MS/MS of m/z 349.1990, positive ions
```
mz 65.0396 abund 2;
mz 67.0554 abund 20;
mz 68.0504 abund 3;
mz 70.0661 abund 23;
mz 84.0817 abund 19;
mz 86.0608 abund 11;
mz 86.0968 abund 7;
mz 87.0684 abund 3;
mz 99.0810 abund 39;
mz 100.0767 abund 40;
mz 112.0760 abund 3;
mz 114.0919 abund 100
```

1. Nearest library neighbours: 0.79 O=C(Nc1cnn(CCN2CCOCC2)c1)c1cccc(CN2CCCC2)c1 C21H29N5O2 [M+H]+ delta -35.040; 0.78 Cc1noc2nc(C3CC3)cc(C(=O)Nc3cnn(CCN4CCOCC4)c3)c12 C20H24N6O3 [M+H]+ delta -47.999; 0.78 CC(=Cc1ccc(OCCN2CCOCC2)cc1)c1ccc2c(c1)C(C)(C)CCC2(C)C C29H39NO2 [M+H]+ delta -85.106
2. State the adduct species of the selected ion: [M+H]+
3. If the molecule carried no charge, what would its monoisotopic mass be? 348.1910
4. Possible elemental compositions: C15H28F4O4 (-1.9 ppm), C16H24N6O3 (+2.1 ppm), C24H25FO (+8.0 ppm), C17H29FO6 (-8.9 ppm); 37 CHNOPSFCl formulas within 10 ppm
5. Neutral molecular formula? C16H24N6O3
6. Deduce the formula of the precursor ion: C16H25N6O3+
7. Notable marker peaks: 100.0767 = methylene-morpholinium
8. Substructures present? methoxy; tertiary amine; morpholine
9. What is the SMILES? n1oc(-c2cn(CCN3CCOCC3)nn2)nc1C1(OC)CCCC1
10. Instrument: Bruker timsTOF Pro 2
11. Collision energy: 60 eV
12. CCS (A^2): 198.4
